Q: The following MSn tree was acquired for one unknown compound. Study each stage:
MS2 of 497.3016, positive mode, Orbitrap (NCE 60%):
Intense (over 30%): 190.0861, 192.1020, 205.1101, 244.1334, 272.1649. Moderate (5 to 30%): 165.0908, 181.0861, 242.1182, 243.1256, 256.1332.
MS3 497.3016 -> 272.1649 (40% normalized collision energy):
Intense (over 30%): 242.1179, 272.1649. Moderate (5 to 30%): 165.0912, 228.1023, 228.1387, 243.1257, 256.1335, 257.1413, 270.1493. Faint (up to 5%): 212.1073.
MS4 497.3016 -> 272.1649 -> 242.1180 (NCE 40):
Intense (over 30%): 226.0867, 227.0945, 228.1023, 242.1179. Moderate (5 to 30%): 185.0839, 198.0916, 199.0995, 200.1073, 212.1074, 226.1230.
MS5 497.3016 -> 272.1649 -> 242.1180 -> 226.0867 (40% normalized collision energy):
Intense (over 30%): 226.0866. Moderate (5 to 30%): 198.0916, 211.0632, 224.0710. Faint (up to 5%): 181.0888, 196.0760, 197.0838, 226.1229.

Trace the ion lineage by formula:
C29H41N2O5+ -(C12H19NO3)-> C17H22NO2+ -(C2H6)-> C15H16NO2+ -(CH4)-> C14H12NO2+
ADDUCT	[M+H]+
FORMULA	C29H40N2O5
CLASS	Alkaloids and derivatives > Emetine alkaloids
SMILES	CCC1C[N+]2([O-])CCc3cc(OC)c(OC)cc3C2CC1CC1NCCc2cc(OC)c(OC)cc21
NAME	challenge-213
